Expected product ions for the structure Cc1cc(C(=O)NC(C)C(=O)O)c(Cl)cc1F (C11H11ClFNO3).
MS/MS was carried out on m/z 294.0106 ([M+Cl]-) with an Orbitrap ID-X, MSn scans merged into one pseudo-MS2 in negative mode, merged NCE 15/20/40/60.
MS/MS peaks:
41.9982 5 CNO-
109.0457 2 C7H6F-
114.0194 10 C4H4NO3-
143.0065 20 C7H5ClF-
163.0434 2 C9H6FNO-
178.0668 7 C10H9FNO-
258.0329 100 C11H10ClFNO3-
